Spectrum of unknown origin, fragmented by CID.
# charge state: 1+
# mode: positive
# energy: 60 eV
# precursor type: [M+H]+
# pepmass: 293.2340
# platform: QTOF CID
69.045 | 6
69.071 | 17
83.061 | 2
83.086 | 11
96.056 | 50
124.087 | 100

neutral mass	292.2263
precursor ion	C16H29N4O+
formula	C16H28N4O
smiles	CC1CC(C(=O)NCCCc2ncn(C)n2)CC(C)(C)C1
